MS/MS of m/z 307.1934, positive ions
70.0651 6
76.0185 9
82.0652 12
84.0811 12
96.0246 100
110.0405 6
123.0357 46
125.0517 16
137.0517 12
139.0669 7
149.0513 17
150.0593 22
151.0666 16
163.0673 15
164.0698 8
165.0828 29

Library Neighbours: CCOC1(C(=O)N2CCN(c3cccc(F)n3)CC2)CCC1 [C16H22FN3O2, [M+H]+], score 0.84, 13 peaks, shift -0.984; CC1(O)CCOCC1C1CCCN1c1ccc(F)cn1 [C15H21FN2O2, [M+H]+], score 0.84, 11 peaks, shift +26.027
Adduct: [M+H]+
Formula: C16H23FN4O
Fragments: 165.0828 C9H10FN2+, 150.0593 C8H7FN2+, 149.0513 C8H6FN2+, 123.0357 C6H4FN2+, 96.0246 C5H3FN+
Rdbe: 7
Groups: amide; tertiary amine; pyridine; pyrrolidine; aryl fluoride
Smiles: O=C(CN1CCCN(c2cncc(F)c2)CC1)N1CCCC1
Instrument: Bruker timsTOF Pro 2
Collision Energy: 60 eV
Ccs: 171.9
